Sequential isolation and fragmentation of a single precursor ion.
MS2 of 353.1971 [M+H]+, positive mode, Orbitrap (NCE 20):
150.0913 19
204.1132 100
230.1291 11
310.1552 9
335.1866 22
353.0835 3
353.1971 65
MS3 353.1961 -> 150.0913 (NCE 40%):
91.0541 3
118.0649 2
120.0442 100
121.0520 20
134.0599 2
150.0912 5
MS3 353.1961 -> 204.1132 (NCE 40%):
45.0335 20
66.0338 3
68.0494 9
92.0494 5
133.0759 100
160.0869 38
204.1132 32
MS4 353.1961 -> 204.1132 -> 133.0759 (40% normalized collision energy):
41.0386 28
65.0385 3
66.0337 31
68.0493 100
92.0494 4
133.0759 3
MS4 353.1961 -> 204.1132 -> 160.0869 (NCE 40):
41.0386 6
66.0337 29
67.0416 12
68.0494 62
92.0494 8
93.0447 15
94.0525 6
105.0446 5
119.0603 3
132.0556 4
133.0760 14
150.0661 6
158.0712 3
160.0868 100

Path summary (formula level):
C20H25N4O2+ -(C11H13N3O)-> C9H12NO+
C20H25N4O2+ -(C9H11NO)-> C11H14N3O+ -(C3H5NO)-> C8H9N2+
C20H25N4O2+ -(C9H11NO)-> C11H14N3O+ -(C2H4O)-> C9H10N3+
Q: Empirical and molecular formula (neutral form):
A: C20H24N4O2
Q: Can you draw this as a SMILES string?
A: COc1ccccc1N1CCN(C(=O)c2cc(C)nc(C3CC3)n2)CC1
